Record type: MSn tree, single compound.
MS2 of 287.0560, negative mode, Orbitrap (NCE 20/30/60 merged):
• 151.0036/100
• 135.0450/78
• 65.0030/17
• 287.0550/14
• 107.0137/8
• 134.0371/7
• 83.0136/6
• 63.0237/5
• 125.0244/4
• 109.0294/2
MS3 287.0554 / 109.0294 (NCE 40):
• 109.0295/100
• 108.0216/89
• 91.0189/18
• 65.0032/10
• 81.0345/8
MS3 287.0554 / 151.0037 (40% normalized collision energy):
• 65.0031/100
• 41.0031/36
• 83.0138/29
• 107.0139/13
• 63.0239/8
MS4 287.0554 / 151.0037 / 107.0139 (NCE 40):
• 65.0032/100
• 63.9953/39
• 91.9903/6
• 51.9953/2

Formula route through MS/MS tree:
C15H11O6-, minus C9H6O4 gives C6H5O2-
C15H11O6-, minus C8H8O2 gives C7H3O4-, minus CO2 gives C6H3O2-
Adduct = [M-H]-
Formula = C15H12O6
Class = Flavans
Smiles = O=C1CC(c2ccc(O)c(O)c2)Oc2cc(O)cc(O)c21
Name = Eriodictyol
